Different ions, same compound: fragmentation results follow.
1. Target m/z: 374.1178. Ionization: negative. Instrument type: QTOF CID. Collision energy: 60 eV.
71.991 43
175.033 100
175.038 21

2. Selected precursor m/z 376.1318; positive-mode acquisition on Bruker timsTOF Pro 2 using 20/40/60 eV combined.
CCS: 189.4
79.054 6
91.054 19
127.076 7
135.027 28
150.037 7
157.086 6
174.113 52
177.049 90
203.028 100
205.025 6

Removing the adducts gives 375.1251 from 374.1178 as [M-H]-; 375.1245 from 376.1318 as [M+H]+.
FORMULA	C18H21N3O4S
FRAGMENTS	from the [M+H]+ precursor, 203.028 C10H7N2OS+, 177.049 C9H9N2S+, 174.113 C8H16NO3+, 127.076 C7H11O2+, 79.054 C6H7+
SMILES	COC(=O)CC1(NC(=O)Nc2ncc(-c3ccccc3)s2)CCOCC1
